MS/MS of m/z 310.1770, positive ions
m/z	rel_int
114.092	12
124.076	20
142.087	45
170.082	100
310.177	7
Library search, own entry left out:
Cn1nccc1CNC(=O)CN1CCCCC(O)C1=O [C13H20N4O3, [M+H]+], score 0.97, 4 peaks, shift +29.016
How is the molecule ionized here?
[M+H]+
Which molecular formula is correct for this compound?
C15H23N3O4
Give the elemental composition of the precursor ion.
C15H24N3O4+
Q: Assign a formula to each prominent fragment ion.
170.082 C8H12NO3+; 142.087 C7H12NO2+; 124.076 C7H10NO+; 114.092 C6H12NO+
Q: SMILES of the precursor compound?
CCCc1ncc(CNC(=O)CN2CCCCC(O)C2=O)o1
Identified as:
2-(3-hydroxy-2-oxoazepan-1-yl)-N-[(2-propyl-1,3-oxazol-5-yl)methyl]acetamide
Instrument:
Bruker timsTOF Pro 2
CE:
20 eV
Collision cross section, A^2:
170.1
